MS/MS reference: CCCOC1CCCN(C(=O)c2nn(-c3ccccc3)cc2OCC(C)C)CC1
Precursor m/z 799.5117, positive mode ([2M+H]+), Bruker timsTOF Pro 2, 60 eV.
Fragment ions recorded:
**s (> 30 %)** 243.114 [C14H15N2O2+] 284.140 [C16H18N3O2+] 400.258 [C23H34N3O3+]
**m (5–30 %)** 340.203 [C20H26N3O2+]
